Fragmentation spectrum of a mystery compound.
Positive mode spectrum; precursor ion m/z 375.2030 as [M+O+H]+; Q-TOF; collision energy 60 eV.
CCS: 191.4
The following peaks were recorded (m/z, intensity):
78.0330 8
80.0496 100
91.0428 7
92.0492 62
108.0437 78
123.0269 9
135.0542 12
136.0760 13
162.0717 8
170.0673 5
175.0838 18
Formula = C19H26N4O3
Smiles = CCOc1ncccc1CNC(=O)c1nn(CC)c2c1CC(C)OC2C
